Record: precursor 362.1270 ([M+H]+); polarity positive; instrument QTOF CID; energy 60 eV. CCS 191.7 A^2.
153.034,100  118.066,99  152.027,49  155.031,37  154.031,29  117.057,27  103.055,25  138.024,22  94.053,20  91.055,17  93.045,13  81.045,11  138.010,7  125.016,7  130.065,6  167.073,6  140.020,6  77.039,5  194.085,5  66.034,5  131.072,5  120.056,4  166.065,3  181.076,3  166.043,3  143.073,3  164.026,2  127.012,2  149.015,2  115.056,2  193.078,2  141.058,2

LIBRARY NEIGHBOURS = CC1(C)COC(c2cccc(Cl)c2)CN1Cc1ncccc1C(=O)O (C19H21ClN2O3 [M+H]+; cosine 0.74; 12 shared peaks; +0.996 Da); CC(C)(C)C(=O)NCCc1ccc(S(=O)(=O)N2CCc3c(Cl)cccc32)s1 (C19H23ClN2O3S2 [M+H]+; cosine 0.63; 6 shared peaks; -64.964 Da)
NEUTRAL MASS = 361.1193
FORMULA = C18H20ClN3O3
FRAGMENTS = 152.027 C8H7ClN+, 138.024 C8H7Cl+, 118.066 C8H8N+, 117.057 C8H7N+, 103.055 C8H7+, 94.053 C5H6N2+, 93.045 C5H5N2+, 91.055 C7H7+
GROUPS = carboxylic acid; tertiary amine; benzene ring; morpholine; aryl chloride
NAME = 5-{[2-(3-chlorophenyl)-5,5-dimethylmorpholin-4-yl]methyl}pyrazine-2-carboxylic acid
SMILES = OC(=O)c1cnc(CN2CC(c3cccc(Cl)c3)OCC2(C)C)cn1
